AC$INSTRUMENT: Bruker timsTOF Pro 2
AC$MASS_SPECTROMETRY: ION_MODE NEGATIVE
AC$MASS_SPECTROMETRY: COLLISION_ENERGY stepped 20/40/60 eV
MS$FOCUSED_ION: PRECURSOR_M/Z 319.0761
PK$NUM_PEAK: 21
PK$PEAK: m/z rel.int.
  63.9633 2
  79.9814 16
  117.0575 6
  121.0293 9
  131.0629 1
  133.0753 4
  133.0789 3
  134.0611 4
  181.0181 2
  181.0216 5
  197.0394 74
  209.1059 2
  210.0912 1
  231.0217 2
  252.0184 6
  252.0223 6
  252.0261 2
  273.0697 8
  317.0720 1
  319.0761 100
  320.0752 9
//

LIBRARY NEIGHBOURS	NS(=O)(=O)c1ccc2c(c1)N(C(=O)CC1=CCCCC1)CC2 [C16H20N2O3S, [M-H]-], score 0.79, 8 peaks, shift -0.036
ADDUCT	[M-H]-
NEUTRAL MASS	320.0831
FORMULA	C15H16N2O4S
FRAGMENTS	273.0697 C14H13N2O2S-; 197.0394 C8H9N2O2S-; 181.0216 C8H7NO2S-; 134.0611 C8H8NO-; 121.0293 C7H5O2-; 79.9814 H2NO2S-
SMILES	CCc1ccc(C(=O)N2CCc3ccc(S(N)(=O)=O)cc32)o1
